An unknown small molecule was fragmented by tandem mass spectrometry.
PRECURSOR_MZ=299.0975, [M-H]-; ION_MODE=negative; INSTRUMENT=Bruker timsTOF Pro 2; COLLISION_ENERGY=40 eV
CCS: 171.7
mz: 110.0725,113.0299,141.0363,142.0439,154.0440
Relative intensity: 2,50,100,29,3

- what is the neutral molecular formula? C15H16N4OS
- Structure, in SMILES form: c1(-c2ccccc2)cnc(CSc2n[nH]c(C(C)C)n2)o1
- Compound: 3-{[(5-phenyl-1,3-oxazol-2-yl)methyl]sulfanyl}-5-(propan-2-yl)-1H-1,2,4-triazole
